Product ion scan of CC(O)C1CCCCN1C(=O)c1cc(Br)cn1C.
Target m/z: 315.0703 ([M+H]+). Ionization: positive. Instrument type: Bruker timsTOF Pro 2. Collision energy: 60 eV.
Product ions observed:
strong (>30%): 185.955 157.960 130.949 79.042 78.034
medium (5-30%): 116.934 112.113 84.081
weak (<5%): 110.098 107.036 82.065
CCS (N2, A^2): 162.9
